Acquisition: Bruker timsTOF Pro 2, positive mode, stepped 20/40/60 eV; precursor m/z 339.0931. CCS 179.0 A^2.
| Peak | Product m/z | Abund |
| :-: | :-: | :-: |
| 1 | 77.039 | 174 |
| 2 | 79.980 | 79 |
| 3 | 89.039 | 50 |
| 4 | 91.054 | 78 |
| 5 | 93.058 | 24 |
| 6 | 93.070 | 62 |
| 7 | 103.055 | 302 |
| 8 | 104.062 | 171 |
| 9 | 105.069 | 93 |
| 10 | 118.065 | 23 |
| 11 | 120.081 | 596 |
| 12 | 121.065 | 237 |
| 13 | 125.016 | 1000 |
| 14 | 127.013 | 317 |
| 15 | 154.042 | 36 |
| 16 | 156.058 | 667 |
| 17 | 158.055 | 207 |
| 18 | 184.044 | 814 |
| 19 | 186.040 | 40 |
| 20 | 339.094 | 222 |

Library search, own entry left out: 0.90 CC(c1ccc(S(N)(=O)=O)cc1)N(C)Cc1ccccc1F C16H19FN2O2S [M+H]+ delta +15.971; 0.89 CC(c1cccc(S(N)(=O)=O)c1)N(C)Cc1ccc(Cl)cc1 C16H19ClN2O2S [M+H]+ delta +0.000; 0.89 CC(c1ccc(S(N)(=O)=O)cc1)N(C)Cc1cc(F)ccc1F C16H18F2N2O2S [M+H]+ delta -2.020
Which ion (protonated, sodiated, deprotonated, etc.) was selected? [M+H]+
Possible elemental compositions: C16H19ClN2O2S (+0.7 ppm), C12H9F3N8O (+2.0 ppm), C14H21ClFO4P (+2.4 ppm), C11H19ClF4N2OS (+4.6 ppm), C16H13F3N2O3 (-5.9 ppm); 102 CHNOPSFCl formulas within 10 ppm
Molecular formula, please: C16H19ClN2O2S
Give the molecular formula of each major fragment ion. 184.044 C8H10NO2S+; 156.058 C8H11ClN+; 125.016 C7H6Cl+; 120.081 C8H10N+; 103.055 C8H7+
What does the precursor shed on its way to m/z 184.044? C8H10ClN
Report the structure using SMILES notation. CC(c1ccc(S(N)(=O)=O)cc1)N(C)Cc1ccccc1Cl
Assigned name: 4-(1-{[(2-chlorophenyl)methyl](methyl)amino}ethyl)benzene-1-sulfonamide
